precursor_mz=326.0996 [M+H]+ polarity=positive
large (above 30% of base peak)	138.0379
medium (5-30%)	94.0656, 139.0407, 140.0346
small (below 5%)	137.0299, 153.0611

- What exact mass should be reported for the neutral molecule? 325.0919
- Candidate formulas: C14H16F5NS (-0.1 ppm), C13H19Cl2F2N3 (-0.3 ppm), C16H14F3NO3 (-0.8 ppm), C14H19N3O2S2 (+1.4 ppm), C19H16FNOS (-4.1 ppm); 62 CHNOPSFCl formulas within 10 ppm
- Formula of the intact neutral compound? C14H19N3O2S2
- Which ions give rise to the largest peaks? 153.0611 C8H11NS+; 138.0379 C7H8NS+; 94.0656 C6H8N+
- Give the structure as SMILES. CSc1ccc(N(C)S(=O)(=O)c2cn(C(C)C)cn2)cc1
- Which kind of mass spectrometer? Bruker timsTOF Pro 2
- Collision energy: 60 eV
- CCS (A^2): 176.6
